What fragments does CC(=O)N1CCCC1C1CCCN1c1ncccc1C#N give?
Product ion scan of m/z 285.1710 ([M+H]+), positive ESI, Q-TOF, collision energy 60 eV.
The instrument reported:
peak 70.0655 / 38;
peak 76.0185 / 17;
peak 77.0389 / 29;
peak 78.0342 / 57;
peak 79.0546 / 41;
peak 82.0654 / 14;
peak 91.0550 / 26;
peak 96.0814 / 46;
peak 103.0297 / 100;
peak 105.0456 / 97;
peak 124.1130 / 25;
peak 132.0567 / 93
CCS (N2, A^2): 163.3
